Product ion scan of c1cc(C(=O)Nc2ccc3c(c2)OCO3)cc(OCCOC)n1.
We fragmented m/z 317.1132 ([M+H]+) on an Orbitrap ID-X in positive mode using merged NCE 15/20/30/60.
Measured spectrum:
mz,intensity,formula
59.049,35,C3H7O+
94.029,6,C5H4NO+
95.037,9,C5H5NO+
96.045,3,C5H6NO+
121.052,10,C7H7NO+
122.024,15,C6H4NO2+
137.048,8,C7H7NO2+
183.056,3,C11H7N2O+
201.067,5,C11H9N2O2+
259.071,100,C13H11N2O4+
285.087,18,C15H13N2O4+
317.113,82,C16H17N2O5+
